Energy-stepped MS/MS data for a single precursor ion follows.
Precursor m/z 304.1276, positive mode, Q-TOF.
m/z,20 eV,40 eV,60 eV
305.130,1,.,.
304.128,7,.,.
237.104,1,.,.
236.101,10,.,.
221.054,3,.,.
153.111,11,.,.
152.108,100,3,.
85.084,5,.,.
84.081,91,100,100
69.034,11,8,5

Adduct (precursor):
[M+H]+
Which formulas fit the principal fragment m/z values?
236.101 C9H13F3N3O+, 84.081 C5H10N+, 69.034 C4H5O+
Molecular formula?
C13H16F3N3O2
Resolved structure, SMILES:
O=C(C1CC1)N1CCCCC1c1nnc(CC(F)(F)F)o1
